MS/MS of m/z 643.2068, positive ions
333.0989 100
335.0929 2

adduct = [2M+Na]+
formula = C15H19ClN2O3
rdbe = 7
instrument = Bruker timsTOF Pro 2
collision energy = 60 eV
ccs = 246.8
